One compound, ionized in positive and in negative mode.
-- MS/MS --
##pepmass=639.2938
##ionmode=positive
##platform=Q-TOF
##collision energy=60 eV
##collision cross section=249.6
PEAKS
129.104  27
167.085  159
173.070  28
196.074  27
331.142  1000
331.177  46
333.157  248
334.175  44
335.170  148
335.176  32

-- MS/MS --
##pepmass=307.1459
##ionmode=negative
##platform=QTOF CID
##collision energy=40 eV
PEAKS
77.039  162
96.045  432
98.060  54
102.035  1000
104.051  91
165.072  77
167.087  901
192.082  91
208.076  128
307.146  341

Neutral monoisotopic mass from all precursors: 308.1523 from 639.2938 as [2M+Na]+, 308.1532 from 307.1459 as [M-H]-.
formula: C19H20N2O2
fragments: from the [M-H]- precursor, 208.076 C14H10NO-, 167.087 C13H11-, 102.035 C7H4N-, 96.045 C5H6NO-, 77.039 C6H5-
smiles: O=C1CCCC(C(=O)NC(c2ccccc2)c2ccccc2)N1
name: (2R)-N-(diphenylmethyl)-6-oxopiperidine-2-carboxamide
